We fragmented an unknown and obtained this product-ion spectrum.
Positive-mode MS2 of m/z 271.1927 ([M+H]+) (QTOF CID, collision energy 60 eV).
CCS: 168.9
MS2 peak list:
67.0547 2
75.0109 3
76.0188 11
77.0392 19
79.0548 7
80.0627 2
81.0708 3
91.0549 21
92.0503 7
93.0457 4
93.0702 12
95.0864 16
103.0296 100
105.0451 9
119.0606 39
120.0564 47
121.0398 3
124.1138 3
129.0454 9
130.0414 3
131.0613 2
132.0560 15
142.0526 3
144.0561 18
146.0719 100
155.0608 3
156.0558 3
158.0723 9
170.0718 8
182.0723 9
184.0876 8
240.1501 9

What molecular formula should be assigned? C16H22N4
Output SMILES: CN1CCN(c2ccc(C#N)cn2)CC12CCCCC2
